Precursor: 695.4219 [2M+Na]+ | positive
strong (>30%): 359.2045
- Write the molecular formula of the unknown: C17H28N4O3
- Which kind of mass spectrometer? Bruker timsTOF Pro 2
- Which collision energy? 40 eV
- Collision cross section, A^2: 268.3
